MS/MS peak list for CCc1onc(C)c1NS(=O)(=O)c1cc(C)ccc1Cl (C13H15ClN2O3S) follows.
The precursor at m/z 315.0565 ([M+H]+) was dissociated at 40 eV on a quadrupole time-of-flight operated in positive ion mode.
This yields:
125.016 (1.00) 172.983 (0.19)[C7H6ClOS+] 89.039 (0.16)[C7H5+] 109.011 (0.15)[C6H5S+] 144.988 (0.10)[C6H6ClS+] 153.022 (0.09) 99.000 (0.08) 111.056 (0.06)[C5H7N2O+] 126.080 (0.06)[C6H10N2O+] 110.019 (0.05)[C6H6S+] 91.054 (0.02)[C7H7+] 100.076 (0.02) 112.008 (0.02)
